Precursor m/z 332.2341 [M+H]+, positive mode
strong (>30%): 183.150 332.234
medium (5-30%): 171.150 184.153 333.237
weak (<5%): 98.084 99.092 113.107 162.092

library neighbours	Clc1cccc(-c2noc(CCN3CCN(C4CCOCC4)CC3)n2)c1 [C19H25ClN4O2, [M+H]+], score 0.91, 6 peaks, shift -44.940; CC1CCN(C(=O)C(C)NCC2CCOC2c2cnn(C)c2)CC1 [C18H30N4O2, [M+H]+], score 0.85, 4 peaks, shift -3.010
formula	C19H29N3O2
smiles	Cc1ccccc1NC(=O)CCN1CCN(CC2CCCO2)CC1
instrument	Bruker timsTOF Pro 2
collision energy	20 eV
ccs	189.7
